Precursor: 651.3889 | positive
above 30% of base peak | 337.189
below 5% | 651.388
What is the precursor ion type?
[2M+Na]+
Neutral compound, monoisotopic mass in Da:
314.1994
Determine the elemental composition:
C19H26N2O2
Fragment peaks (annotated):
337.189 C19H26N2NaO2+
Compute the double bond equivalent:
8
Which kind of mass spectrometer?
Bruker timsTOF Pro 2
Energy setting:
20 eV
CCS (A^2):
254.0
